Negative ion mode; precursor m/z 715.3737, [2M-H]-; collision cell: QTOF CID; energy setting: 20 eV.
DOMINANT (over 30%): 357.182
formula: C20H26N2O4
precursor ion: C40H51N4O8-
rdbe: 9
